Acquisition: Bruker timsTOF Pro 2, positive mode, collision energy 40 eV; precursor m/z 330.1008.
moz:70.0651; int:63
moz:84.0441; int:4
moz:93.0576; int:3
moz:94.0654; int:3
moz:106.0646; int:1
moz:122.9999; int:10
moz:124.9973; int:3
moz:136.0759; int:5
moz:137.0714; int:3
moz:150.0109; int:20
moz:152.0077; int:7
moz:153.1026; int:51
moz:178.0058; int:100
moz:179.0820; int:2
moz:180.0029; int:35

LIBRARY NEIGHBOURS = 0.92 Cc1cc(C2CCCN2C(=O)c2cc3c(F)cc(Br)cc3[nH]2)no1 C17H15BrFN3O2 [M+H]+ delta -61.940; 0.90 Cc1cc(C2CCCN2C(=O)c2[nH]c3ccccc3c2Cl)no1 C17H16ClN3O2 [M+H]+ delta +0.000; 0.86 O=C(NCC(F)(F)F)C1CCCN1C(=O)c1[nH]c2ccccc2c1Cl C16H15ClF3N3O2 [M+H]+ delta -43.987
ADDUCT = [M+H]+
NEUTRAL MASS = 329.0931
CANDIDATE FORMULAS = C17H16ClN3O2 (+1.3 ppm), C12H19ClF3N3S (-1.5 ppm), C9H20ClN5O4S (+3.3 ppm), C18H19NOS2 (+8.3 ppm), C10H15N7O4S (+8.8 ppm); 61 CHNOPSFCl formulas within 10 ppm
FORMULA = C17H16ClN3O2
DIAGNOSTIC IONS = 70.0651 = pyrrolinium (proline/pyrrolidine immonium)
RDBE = 11
GROUPS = amide, benzene ring, indole, pyrrolidine, aryl chloride
SMILES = Cc1cc(C2CCCN2C(=O)c2cc3cc(Cl)ccc3[nH]2)no1
